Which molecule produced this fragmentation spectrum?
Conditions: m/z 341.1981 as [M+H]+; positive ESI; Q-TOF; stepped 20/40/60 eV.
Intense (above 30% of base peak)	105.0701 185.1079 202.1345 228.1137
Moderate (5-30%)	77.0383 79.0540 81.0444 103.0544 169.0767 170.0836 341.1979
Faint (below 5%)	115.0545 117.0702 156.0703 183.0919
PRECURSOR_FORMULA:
C19H25N4O2+
Determine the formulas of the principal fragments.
202.1345 C12H16N3+, 185.1079 C12H13N2+, 105.0701 C8H9+
Identify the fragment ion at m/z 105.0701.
C8H9+
To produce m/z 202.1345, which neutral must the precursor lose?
C7H9NO2
Characteristic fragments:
77.0383 = phenyl
What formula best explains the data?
C19H24N4O2
What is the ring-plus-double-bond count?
10
Connectivity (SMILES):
O=C(NCc1nccn1CCc1ccccc1)NC1CC2CCC1O2
